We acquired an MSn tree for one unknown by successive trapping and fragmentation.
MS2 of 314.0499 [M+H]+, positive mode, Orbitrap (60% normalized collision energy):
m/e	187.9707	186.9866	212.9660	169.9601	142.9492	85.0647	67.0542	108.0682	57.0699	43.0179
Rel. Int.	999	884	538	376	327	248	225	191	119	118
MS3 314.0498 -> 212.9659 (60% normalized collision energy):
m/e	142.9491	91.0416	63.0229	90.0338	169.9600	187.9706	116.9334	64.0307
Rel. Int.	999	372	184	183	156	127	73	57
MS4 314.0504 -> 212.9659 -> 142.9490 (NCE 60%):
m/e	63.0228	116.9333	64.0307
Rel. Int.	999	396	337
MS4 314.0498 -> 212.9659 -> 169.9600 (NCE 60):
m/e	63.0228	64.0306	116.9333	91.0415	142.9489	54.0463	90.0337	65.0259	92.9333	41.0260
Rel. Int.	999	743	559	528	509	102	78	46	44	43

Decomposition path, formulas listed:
C12H17BrN3O2+ -(C5H11NO)-> C7H6BrN2O+ -(CHNO)-> C6H5BrN+
Question: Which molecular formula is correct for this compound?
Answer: C12H16BrN3O2
Question: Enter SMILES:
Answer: Cc1nc(NC(=O)NCC2CCCO2)ccc1Br
